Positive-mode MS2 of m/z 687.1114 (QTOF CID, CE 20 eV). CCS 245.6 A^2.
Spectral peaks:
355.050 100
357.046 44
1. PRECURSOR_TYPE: [2M+Na]+
2. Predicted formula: C13H17ClN2O4S
